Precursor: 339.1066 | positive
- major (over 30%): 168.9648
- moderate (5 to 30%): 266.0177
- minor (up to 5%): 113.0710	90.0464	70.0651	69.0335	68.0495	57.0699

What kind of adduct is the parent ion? [M+H]+
What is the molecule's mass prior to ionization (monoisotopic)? 338.0994
Identify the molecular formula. C16H23BrN2O
Q: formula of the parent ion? C16H24BrN2O+
Fragmentation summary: 266.0177 C12H13BrNO+, 168.9648 C7H6Br+, 70.0651 C4H8N+, 68.0495 C4H6N+, 57.0699 C4H9+
Which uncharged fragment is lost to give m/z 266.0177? C4H11N
Any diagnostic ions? 70.0651 = pyrrolinium (proline/pyrrolidine immonium), 57.0699 = butyl cation
Inferred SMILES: CC(C)(C)NC(=O)C1CCN(Cc2ccccc2Br)C1
Instrument: Orbitrap ID-X
CE: NCE 60
